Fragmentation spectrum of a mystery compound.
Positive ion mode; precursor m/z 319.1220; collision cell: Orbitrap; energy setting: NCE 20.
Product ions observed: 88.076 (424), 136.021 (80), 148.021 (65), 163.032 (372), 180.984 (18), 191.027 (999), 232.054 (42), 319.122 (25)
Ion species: [M+H]+. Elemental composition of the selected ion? C15H19N4O2S+. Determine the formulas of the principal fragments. 232.054 C11H10N3OS+, 163.032 C8H7N2S+, 148.021 C8H6NS+, 136.021 C7H6NS+, 88.076 C4H10NO+. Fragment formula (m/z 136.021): C7H6NS+. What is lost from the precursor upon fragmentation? C4H9NO (morpholine) to 232.054. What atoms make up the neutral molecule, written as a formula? C15H18N4O2S. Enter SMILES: Cc1nc(C#N)c(NCC(c2cccs2)N2CCOCC2)o1.
